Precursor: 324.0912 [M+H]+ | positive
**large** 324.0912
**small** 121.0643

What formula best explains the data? C16H13N5OS
Putative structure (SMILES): COc1ccc(Cc2nn3c(-c4cccnc4)nnc3s2)cc1
Library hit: 6-(4-methoxybenzyl)-3-(pyridin-3-yl)[1,2,4]triazolo[3,4-b][1,3,4]thiadiazole
MS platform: Orbitrap ID-X
Collision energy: NCE 15%
